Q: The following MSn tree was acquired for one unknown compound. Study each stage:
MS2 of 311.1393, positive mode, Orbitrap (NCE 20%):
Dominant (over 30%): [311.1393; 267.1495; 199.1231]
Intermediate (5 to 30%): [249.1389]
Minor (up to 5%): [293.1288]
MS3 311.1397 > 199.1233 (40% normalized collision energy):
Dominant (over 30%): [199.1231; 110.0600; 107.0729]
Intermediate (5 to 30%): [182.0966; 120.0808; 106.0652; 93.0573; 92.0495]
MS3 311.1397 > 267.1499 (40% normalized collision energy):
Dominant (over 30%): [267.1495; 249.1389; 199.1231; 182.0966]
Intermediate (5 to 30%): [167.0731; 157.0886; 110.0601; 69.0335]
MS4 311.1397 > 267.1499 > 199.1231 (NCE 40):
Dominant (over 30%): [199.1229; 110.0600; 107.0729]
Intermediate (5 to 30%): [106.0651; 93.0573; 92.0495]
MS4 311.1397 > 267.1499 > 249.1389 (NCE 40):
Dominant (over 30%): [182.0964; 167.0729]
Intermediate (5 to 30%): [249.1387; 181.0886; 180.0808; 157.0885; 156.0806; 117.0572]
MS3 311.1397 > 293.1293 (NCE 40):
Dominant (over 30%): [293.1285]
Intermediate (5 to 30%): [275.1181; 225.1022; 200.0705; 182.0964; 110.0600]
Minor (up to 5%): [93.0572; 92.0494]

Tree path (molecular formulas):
C18H19N2O3+ -(C5H4O3)-> C13H15N2+
C18H19N2O3+ -(CO2)-> C17H19N2O+ -(C4H4O)-> C13H15N2+
C18H19N2O3+ -(CO2)-> C17H19N2O+ -(H2O)-> C17H17N2+
C18H19N2O3+ -(H2O)-> C18H17N2O2+
Selected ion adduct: [M+H]+. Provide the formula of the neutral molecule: C18H18N2O3. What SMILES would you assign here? Cc1ccc(Cc2ccccn2)cc1NC(=O)C1(C(=O)O)CC1.
